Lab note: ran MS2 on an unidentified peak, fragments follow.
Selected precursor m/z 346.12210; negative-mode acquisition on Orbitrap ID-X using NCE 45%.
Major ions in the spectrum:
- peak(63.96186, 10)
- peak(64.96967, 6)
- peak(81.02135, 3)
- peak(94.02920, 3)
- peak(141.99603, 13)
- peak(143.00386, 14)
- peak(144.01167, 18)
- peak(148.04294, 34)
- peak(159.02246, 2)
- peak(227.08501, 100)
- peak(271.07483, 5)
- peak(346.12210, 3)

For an [M-H]- ion, the uncharged species has mass 346.12210 + 1.0073 = 347.1294 Da.
Tolerance 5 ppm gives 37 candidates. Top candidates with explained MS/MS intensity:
C11H22N7O2PS +0.1 ppm, 98%
C12H21F4N3O2S +0.9 ppm, 98%
C10H18FN9O2S +1.6 ppm, 100%
C17H21N3O3S -2.8 ppm, 98%
C9H23ClFN7O2S -3.7 ppm, 90%
Fragment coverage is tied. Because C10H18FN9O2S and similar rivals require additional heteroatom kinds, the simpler C17H21N3O3S is chosen (-2.8 ppm; RDBE 9).
Major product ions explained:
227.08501 C10H15N2O2S-, loss of C7H5NO
148.04294 C5H10NO2S-, loss of C12H10N2O
144.01167 C5H6NO2S-, loss of C12H14N2O
143.00386 C5H5NO2S-, loss of C12H15N2O
141.99603 C5H4NO2S-, loss of C12H16N2O
64.96967 HO2S-, loss of C17H19N3O
63.96186 O2S-, loss of C17H20N3O
For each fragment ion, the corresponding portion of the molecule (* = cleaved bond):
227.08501 *c1cc(S(=O)(=O)N2CCCCC2)cn1C
148.04294 *S(=O)(=O)N1CCCCC1
144.01167 *c1cc(S(*)(=O)=O)cn1C
143.00386 *c1cc(S(*)(=O)=O)cn1C
Identified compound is 1-METHYL-N-PHENYL-4-(PIPERIDINE-1-SULFONYL)-1H-PYRROLE-2-CARBOXAMIDE; C17H21N3O3S; Cn1cc(S(=O)(=O)N2CCCCC2)cc1C(=O)Nc1ccccc1
